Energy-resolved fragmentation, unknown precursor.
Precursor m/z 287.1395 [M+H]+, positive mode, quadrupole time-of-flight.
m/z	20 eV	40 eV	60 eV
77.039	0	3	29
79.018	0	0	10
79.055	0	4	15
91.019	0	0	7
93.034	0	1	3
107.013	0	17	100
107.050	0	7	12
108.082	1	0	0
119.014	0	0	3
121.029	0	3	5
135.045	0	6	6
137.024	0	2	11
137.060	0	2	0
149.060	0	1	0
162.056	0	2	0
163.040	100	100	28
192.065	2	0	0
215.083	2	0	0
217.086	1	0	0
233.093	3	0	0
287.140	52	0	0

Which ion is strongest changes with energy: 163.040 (C9H7O3+) at the low end, 107.013 (C6H3O2+) at the high end.
FRAGMENTS	163.040 C9H7O3+; 137.024 C7H5O3+; 107.050 C7H7O+; 107.013 C6H3O2+; 79.055 C6H7+; 77.039 C6H5+
FORMULA	C16H18N2O3
SMILES	N#CCCN(CC1CC1)C(=O)c1cccc2c1OCCO2
NAME	N-(2-cyanoethyl)-N-(cyclopropylmethyl)-2,3-dihydro-1,4-benzodioxine-5-carboxamide
